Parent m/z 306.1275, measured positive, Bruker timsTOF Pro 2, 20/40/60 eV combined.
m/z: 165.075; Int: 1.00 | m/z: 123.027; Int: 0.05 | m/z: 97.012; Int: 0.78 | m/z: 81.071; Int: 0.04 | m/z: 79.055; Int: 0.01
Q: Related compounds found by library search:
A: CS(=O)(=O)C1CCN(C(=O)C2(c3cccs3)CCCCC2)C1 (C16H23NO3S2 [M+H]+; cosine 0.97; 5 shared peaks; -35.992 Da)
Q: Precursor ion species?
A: [M+H]+
Q: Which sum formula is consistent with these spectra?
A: C15H19N3O2S
Q: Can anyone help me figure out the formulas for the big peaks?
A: 165.075 C10H13S+; 123.027 C7H7S+; 97.012 C5H5S+; 81.071 C6H9+
Q: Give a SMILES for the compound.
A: CN(Cc1ncon1)C(=O)C1(c2cccs2)CCCCC1
